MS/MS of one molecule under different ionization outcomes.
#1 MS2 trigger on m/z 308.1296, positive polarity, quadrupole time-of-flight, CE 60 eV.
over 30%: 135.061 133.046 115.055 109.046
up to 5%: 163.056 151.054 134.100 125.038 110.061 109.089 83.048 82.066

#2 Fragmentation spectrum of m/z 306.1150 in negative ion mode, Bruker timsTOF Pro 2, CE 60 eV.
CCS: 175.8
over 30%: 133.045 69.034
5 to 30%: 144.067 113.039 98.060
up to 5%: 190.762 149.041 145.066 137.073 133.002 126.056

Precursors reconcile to 307.1223 from 308.1296 as [M+H]+; 307.1223 from 306.1150 as [M-H]-.
Which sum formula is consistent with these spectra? C16H18FNO4
Top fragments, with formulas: from the [M+H]+ precursor, 135.061 C9H8F+; 133.046 C9H6F+; 109.046 C7H6F+; 83.048 C5H7O+
Connectivity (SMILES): OC1(C(=O)O)CCN(C(=O)C2CCc3cc(F)ccc32)CC1
What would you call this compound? 1-(5-fluoro-2,3-dihydro-1H-indene-1-carbonyl)-4-hydroxypiperidine-4-carboxylic acid
